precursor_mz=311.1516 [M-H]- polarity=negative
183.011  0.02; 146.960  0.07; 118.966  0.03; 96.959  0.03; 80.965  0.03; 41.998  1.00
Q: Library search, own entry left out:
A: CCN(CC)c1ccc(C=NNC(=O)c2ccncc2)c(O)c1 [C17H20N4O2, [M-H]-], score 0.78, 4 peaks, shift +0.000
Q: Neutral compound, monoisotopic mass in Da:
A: 312.1586
Q: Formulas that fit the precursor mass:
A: C17H20N4O2 (+0.8 ppm), C13H25FO7 (+1.4 ppm), C12H20F4N4O (+5.0 ppm); 15 CHNOPSFCl formulas within 5 ppm
Q: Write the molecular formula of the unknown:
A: C17H20N4O2
Q: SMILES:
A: Cc1ccc(C(=O)NCCCNC(=O)c2cnccn2)cc1C
Q: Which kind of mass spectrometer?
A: Orbitrap ID-X
Q: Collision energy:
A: 60% (normalized)
